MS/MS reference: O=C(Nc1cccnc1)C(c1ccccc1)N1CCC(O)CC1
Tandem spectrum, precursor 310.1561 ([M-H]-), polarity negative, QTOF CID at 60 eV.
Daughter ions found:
         m/z     Int. [%]
=========================
      69.035          5.7
      77.041         14.4
      91.029          3.9
      93.046        100.0
     117.035          6.7
     209.071         46.5
     209.097          7.2
